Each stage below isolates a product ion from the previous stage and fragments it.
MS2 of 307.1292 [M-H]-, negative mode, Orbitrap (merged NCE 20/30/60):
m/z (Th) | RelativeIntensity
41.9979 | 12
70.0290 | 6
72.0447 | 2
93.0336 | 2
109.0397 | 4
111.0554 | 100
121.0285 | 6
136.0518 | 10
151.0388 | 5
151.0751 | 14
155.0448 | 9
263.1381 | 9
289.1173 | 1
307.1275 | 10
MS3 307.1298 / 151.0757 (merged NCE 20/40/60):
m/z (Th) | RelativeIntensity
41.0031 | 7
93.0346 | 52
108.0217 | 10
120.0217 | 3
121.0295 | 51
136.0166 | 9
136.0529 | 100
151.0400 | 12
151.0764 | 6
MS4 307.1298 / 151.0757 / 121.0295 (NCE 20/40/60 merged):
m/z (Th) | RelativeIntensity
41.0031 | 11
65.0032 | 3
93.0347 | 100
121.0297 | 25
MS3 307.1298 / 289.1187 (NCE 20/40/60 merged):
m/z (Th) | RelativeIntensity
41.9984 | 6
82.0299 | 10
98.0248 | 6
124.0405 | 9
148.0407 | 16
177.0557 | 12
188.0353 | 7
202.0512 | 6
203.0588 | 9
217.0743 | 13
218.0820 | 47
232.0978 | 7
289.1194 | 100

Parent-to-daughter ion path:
C15H19N2O5-, minus C6H8N2O3 gives C9H11O2-, minus C2H6 gives C7H5O2-
C15H19N2O5-, minus H2O gives C15H17N2O4-
Q: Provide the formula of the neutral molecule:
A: C15H20N2O5
Q: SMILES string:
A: COc1cc(CN2CCNC(=O)C2CC(=O)O)cc(OC)c1
